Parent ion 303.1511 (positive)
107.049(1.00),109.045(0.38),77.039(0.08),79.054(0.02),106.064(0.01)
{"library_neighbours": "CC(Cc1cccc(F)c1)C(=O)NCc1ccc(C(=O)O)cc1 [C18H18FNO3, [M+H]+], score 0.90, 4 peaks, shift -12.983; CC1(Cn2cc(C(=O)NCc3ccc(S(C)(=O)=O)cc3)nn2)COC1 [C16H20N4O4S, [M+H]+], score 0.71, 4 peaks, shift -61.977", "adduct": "[M+H]+", "candidate_formulas": "C17H19FN2O2 (+2.5 ppm), C20H18N2O (+6.3 ppm), C13H25ClF2O3 (-7.3 ppm); 30 CHNOPSFCl formulas within 10 ppm", "formula": "C17H19FN2O2", "fragments": "109.045 C7H6F+, 107.049 C7H7O+, 77.039 C6H5+", "smiles": "c1cc(F)ccc1CNC(=O)N(CC)Cc1ccc(O)cc1", "instrument": "Bruker timsTOF Pro 2", "collision_energy": "40 eV", "ccs": "170.6"}
